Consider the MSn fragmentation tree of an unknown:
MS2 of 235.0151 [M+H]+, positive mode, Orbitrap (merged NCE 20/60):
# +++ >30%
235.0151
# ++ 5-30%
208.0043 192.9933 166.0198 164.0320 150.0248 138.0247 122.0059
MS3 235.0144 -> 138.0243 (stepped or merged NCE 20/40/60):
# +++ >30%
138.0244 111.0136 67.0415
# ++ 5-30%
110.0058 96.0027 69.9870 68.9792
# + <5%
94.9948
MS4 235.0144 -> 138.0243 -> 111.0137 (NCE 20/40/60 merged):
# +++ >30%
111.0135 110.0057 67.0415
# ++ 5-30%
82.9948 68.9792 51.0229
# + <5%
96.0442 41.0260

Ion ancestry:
C8H6F3N2OS+ -(C2F3O)-> C6H6N2S+ -(CHN)-> C5H5NS+
1. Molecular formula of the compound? C8H5F3N2OS
2. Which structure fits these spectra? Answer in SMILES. Nc1nc2ccc(OC(F)(F)F)cc2s1
3. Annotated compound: riluzole
